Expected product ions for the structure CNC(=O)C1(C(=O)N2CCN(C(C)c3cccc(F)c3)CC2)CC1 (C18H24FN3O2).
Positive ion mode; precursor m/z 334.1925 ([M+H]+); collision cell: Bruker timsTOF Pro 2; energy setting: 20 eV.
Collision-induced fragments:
Product m/z	INTENSITY	label
212.1398	100	C10H18N3O2+
334.1929	75	C18H25FN3O2+
181.0976	20	C9H13N2O2+
123.0610	19	C8H8F+
126.0557	3	C6H8NO2+
CCS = 176.3
